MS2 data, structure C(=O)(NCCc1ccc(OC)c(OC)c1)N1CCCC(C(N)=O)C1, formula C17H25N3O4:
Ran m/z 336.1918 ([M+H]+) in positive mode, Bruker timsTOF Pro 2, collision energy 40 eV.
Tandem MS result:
84.0807, 999
94.0652, 107
100.0756, 81
110.0603, 72
112.0760, 704
127.0868, 390
129.1026, 216
138.0553, 33
150.0681, 106
155.0820, 109
165.0914, 426
208.0972, 63
